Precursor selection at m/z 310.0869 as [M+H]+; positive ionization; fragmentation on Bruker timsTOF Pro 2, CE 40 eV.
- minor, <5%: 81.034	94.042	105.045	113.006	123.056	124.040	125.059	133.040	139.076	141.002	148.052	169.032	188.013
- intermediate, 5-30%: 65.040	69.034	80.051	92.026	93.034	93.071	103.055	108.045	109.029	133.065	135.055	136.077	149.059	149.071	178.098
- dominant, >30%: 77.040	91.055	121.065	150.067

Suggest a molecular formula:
C13H15N3O4S
What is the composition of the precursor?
C13H16N3O4S+
Which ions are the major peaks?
121.065 C8H9O+; 91.055 C7H7+; 77.040 C6H5+
Total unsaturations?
8
Resolved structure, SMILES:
C1CC1c1nc(NS(=O)(=O)c2cccc(OCC)c2)no1
